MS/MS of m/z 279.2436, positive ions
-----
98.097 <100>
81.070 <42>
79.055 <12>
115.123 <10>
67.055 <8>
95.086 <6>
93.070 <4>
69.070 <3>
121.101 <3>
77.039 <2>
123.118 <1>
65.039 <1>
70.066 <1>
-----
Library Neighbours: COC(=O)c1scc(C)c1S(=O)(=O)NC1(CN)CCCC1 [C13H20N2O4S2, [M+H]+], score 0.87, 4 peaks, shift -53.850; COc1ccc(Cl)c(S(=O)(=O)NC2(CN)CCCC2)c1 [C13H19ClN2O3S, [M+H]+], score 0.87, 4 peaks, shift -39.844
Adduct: [M+H]+
Formula: C17H30N2O
Smiles: CC1CCN(C(=O)CC(C2CCC2)C2CCC2)CC1N
Instrument: Bruker timsTOF Pro 2
Collision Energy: 40 eV
Ccs: 175.0
